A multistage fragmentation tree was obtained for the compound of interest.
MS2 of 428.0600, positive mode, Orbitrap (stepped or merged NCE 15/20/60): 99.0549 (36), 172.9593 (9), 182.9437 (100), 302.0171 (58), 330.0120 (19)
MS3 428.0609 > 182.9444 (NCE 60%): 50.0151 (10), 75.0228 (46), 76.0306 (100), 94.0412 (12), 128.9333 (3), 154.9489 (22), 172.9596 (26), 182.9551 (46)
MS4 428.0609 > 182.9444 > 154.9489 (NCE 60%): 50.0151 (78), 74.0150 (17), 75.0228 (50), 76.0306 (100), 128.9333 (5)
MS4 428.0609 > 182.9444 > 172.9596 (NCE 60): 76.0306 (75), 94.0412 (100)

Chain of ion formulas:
C20H19BrN3O3+ -(C13H15N3O2)-> C7H4BrO+ -(CO)-> C6H4Br+
Name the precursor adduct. [M+H]+
Deduce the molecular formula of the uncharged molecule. C20H18BrN3O3
2D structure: N(C(=O)c1cccc(Br)c1)C(Cc1ccccc1)C(=O)Nc1cc(C)on1
